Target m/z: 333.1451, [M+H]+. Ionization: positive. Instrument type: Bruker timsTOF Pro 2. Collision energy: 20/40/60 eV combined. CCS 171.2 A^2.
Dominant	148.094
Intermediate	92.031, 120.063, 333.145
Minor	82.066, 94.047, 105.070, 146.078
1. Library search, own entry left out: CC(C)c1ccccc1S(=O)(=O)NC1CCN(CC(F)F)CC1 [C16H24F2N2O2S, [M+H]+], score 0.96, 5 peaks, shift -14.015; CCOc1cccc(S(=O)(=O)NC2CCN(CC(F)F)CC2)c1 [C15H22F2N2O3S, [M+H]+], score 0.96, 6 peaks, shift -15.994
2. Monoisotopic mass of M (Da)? 332.1370
3. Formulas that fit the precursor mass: C10H20N8O3S (-0.3 ppm), C15H22F2N2O2S (+2.5 ppm), C16H23F2O3P (+7.6 ppm); 61 CHNOPSFCl formulas within 10 ppm
4. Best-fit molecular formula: C15H22F2N2O2S
5. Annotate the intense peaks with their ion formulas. 148.094 C7H12F2N+, 120.063 C5H8F2N+, 94.047 C3H6F2N+, 92.031 C3H4F2N+
6. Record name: N-[1-(2,2-difluoroethyl)piperidin-4-yl]-2-ethylbenzene-1-sulfonamide
7. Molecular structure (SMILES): CCc1ccccc1S(=O)(=O)NC1CCN(CC(F)F)CC1
